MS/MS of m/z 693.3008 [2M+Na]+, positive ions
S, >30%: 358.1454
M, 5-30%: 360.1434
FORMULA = C18H25NO3S
PRECURSOR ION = C36H50N2NaO6S2+
INSTRUMENT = Bruker timsTOF Pro 2
COLLISION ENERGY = 20/40/60 eV combined
CCS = 263.7
